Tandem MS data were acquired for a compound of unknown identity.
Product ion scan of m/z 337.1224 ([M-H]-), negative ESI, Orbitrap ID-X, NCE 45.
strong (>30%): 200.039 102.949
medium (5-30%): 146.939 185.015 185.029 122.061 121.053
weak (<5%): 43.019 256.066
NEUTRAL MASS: 338.1300
FRAGMENTS: 200.039 C8H10NO3S-; 185.015 C7H7NO3S-; 122.061 C7H8NO-; 121.053 C7H7NO-; 43.019 C2H3O-
FORMULA: C16H22N2O4S
SMILES: COc1ccc(S(=O)(=O)NCCC(O)c2cccn2C)c(C)c1
